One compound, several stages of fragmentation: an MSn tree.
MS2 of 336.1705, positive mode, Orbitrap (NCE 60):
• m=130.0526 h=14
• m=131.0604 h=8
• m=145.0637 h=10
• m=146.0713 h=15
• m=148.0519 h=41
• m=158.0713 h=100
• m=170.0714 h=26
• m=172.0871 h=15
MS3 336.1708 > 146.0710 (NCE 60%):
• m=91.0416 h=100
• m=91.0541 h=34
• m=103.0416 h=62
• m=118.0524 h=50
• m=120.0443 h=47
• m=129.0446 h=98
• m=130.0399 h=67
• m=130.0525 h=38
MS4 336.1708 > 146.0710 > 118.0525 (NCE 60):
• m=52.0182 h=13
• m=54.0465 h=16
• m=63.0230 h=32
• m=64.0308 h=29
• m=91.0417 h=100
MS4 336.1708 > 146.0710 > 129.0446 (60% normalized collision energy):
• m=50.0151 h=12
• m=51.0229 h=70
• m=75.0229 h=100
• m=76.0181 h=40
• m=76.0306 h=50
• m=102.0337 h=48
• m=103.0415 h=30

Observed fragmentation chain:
C20H22N3O2+ -(C12H14O2)-> C8H8N3+ -(CH2N)-> C7H6N2+
C20H22N3O2+ -(C12H14O2)-> C8H8N3+ -(H3N)-> C8H5N2+
ADDUCT	[M+H]+
FORMULA	C20H21N3O2
SMILES	n1cnc2ccccc2c1N1CCC(c2cccc(OC)c2OC)C1
